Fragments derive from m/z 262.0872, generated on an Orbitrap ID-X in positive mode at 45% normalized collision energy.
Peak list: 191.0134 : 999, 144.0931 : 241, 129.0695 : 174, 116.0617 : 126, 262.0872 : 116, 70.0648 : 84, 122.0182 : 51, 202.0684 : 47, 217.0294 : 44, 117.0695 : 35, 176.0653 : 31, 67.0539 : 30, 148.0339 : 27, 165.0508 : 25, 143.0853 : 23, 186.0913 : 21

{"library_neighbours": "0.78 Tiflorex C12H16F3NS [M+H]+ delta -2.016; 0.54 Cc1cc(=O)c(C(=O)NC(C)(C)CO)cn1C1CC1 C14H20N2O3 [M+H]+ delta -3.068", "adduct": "[M+H]+", "candidate_formulas": "C12H14F3NS (+0.1 ppm), C14H12FNO3 (-0.8 ppm), C17H11NO2 (+3.6 ppm); 14 CHNOPSFCl formulas within 5 ppm", "formula": "C12H14F3NS", "groups": "secondary amine; thioether; benzene ring; piperidine; trifluoromethyl", "smiles": "c1(C2CCCNC2)ccc(SC(F)(F)F)cc1"}
